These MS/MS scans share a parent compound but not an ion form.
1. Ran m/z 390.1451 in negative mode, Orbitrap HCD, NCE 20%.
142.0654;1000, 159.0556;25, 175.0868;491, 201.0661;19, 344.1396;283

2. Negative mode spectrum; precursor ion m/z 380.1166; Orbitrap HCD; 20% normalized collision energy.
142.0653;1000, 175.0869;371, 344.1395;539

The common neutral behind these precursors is 345.1469 from 390.1451 as [M+HCOO]-, 345.1472 from 380.1166 as [M+Cl]-.
Question: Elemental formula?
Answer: C21H19N3O2
Question: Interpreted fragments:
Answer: from the [M+HCOO]- precursor, 344.1396 C21H18N3O2-; 175.0868 C10H11N2O-; 142.0654 C10H8N-
Question: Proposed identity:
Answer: 1-(1-acetyl-2,3-dihydroindol-5-yl)-3-naphthalen-1-ylurea
Question: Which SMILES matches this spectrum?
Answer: CC(=O)N1CCc2cc(NC(=O)Nc3cccc4ccccc34)ccc21
